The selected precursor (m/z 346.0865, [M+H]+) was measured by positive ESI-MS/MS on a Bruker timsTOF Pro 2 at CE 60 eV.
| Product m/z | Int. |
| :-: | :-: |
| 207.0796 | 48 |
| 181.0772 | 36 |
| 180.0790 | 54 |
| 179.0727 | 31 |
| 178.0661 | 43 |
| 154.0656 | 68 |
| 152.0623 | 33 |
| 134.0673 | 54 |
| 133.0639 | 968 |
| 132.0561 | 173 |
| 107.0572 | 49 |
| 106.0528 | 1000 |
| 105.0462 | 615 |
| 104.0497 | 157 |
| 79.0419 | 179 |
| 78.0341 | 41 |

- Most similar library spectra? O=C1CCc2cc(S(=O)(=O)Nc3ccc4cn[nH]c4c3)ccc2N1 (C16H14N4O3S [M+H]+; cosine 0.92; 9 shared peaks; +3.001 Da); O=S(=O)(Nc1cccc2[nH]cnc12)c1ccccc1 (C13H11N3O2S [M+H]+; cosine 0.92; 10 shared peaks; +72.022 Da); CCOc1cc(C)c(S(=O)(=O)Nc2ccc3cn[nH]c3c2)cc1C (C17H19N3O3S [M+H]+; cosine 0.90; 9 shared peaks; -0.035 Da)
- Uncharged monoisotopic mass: 345.0783
- Empirical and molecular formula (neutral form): C16H15N3O4S
- Assigned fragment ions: 133.0639 C9H9O+, 132.0561 C7H6N3+
- Report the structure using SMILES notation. CCOC(=O)c1ccc(S(=O)(=O)Nc2ccc3cn[nH]c3c2)cc1
